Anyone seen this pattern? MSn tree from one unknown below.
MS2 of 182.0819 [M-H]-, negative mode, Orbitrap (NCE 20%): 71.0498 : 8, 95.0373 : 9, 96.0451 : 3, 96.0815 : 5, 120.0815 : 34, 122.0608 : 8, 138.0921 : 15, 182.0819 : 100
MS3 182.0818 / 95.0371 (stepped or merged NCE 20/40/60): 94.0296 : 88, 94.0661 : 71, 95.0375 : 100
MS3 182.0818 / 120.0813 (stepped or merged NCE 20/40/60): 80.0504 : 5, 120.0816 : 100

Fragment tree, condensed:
C9H12NO3-, minus C4H7O2 gives C5H5NO-
C9H12NO3-, minus CH2O3 gives C8H10N-
Q: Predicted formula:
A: C9H13NO3
Q: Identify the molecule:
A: 3-(dimethyl-1,2-oxazol-4-yl)butanoic acid
Q: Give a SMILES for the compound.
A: Cc1noc(C)c1C(C)CC(=O)O
